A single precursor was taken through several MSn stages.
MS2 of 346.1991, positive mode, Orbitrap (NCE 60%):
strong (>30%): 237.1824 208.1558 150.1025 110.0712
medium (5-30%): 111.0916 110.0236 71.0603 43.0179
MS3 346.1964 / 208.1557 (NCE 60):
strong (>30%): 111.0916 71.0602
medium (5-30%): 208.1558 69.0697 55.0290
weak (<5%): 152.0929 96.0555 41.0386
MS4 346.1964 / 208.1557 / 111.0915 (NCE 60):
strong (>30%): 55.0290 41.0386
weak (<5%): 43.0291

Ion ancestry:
C16H24N7O2+, minus C6H6N2O2 gives C10H18N5+
{"adduct": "[M+H]+", "formula": "C16H23N7O2", "smiles": "Cc1oncc1C(=O)NCc1nc(N(C)C)nc(N2CCCCC2)n1"}
